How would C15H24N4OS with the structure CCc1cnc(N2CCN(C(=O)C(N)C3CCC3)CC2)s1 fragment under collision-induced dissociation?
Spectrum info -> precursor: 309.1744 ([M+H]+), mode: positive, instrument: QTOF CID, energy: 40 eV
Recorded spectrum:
STRONG (above 30% of base peak)	84.0812 [C5H10N+] / 155.0646 [C7H11N2S+] / 198.1066 [C9H16N3S+]
MEDIUM (5-30%)	129.0488 [C5H9N2S+] / 181.0800 [C9H13N2S+]
WEAK (below 5%)	196.0914 [C9H14N3S+] / 224.0860 [C10H14N3OS+]
